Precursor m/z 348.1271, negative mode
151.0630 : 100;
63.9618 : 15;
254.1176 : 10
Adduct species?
[M-H]-
Formula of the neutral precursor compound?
C18H23NO4S
Which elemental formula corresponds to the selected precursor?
C18H22NO4S-
Write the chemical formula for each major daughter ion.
63.9618 O2S-
Putative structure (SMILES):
COc1cc(NS(=O)(=O)c2c(C)c(C)cc(C)c2C)cc(OC)c1
Known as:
N-(3,5-dimethoxyphenyl)-2,3,5,6-tetramethylbenzenesulfonamide
Which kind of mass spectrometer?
Orbitrap ID-X
CE:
NCE 60
